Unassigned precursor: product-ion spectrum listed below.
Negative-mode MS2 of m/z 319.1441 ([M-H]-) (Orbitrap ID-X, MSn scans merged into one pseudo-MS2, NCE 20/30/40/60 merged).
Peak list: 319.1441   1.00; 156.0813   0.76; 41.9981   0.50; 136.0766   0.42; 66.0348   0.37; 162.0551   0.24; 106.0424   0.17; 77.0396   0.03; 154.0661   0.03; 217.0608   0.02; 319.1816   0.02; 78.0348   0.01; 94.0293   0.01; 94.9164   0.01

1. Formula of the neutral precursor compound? C20H20N2O2
2. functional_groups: amide, phenol, benzene ring
3. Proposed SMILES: O=C(NCCc1ccc(O)cc1)C(c1ccccc1)n1cccc1
